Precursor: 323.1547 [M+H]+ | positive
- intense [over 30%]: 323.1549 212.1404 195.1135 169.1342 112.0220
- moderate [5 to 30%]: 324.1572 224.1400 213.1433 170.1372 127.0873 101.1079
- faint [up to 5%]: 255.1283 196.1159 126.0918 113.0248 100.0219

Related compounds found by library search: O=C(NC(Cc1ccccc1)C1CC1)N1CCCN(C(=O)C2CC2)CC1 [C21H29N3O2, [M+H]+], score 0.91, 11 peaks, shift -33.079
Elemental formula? C15H22N4O2S
Which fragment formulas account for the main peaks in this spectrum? 212.1404 C10H18N3O2+; 169.1342 C9H17N2O+; 112.0220 C5H6NS+
Enter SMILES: Cc1ncc(CNC(=O)N2CCCN(C(=O)C3CC3)CC2)s1
Instrument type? Bruker timsTOF Pro 2
Which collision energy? 20 eV
CCS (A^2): 167.5
